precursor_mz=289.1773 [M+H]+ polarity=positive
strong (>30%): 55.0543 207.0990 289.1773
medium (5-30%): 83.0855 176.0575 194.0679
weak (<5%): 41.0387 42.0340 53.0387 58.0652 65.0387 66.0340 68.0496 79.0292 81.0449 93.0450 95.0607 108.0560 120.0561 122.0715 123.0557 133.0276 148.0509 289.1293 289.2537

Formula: C14H20N6O
Fragments: 207.0990 C8H11N6O+; 176.0575 C7H6N5O+; 55.0543 C4H7+
Groups: amide; pyrazole
Smiles: CN(C(=O)c1n[nH]nc1-c1ccnn1C)C1CC(C)(C)C1
Instrument: Orbitrap ID-X
Collision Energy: stepped or merged NCE 15/20/45/60
